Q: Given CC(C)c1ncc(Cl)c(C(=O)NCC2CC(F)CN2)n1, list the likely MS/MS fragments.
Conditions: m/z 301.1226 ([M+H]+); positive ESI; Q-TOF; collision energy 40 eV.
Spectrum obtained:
82.066:33[C5H8N+] 102.072:100[C5H9FN+] 112.991:39 155.038:71 157.054:20 200.059:12[C8H11ClN3O+] 283.114:19[C13H17ClFN4+] 284.099:29[C13H16ClFN3O+]
Collision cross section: 172.0
